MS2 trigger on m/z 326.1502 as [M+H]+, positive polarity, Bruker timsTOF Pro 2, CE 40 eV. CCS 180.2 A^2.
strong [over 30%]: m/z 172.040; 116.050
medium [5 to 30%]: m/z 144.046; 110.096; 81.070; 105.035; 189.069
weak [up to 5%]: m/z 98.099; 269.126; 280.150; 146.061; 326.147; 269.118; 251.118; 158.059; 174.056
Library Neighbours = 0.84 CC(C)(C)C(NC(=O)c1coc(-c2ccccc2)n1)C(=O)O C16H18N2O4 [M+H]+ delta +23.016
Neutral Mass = 325.1426
Candidate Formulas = C9H21FN7O3P (+0.5 ppm), C18H19N3O3 (+0.9 ppm), C12H21F2N3O5 (-6.2 ppm), C8H20ClF4N7 (+7.5 ppm); 39 CHNOPSFCl formulas within 10 ppm
Formula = C18H19N3O3
Rdbe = 11
Smiles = O=C1CN(C(=O)c2coc(-c3ccccc3)n2)C2CCCCC2N1
Name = 4-(2-phenyl-1,3-oxazole-4-carbonyl)-decahydroquinoxalin-2-one
